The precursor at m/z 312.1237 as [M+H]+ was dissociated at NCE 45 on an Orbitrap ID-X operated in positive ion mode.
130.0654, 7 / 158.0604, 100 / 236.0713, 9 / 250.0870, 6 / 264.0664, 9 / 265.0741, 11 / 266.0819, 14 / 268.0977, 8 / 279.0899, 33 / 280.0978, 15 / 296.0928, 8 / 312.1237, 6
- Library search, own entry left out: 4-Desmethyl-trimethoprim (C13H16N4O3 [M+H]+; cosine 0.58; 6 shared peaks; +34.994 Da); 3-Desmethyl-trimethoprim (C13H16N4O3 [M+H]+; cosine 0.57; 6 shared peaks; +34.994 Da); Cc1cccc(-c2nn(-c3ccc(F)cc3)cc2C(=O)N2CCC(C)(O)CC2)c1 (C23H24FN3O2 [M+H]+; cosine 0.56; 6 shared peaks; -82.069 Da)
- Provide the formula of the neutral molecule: C18H17NO4
- What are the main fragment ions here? 296.0928 C17H14NO4+; 280.0978 C17H14NO3+; 279.0899 C17H13NO3+; 266.0819 C16H12NO3+; 265.0741 C16H11NO3+; 264.0664 C16H10NO3+; 236.0713 C15H10NO2+; 158.0604 C10H8NO+
- Class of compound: Indoles and derivatives / Indolines
- Resolved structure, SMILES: COc1cc(OC)c(C=C2C(=O)Nc3ccccc32)c(OC)c1
